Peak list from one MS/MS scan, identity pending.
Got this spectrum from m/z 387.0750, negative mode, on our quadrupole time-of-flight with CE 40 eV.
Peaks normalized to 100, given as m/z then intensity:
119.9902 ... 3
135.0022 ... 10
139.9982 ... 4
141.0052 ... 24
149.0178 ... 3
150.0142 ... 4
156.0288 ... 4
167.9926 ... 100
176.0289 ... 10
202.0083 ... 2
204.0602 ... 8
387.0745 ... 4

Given [M-H]-, one obtains M = 387.0750 + 1.0073 = 388.0823 Da.
Accurate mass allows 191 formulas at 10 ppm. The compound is C18H17FN4OS2 (-1.3 ppm, 12 rings plus double bonds).
Interpretation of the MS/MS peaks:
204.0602 C10H10N3S-, loss of C8H6FNOS
176.0289 C8H6N3S-, loss of C10H10FNOS
167.9926 C7H3FNOS-, loss of C11H13N3S
156.0288 C7H7FNS-, loss of C11H9N3OS
141.0052 C6H4FNS-, loss of C12H12N3OS
139.9982 C6H3FNS-, loss of C12H13N3OS
135.0022 C6H3N2S-, loss of C12H13FN2OS
Result: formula C18H17FN4OS2, SMILES CSc1ccc(NC(=O)C2CCCN2c2ncnc3sccc23)cc1F
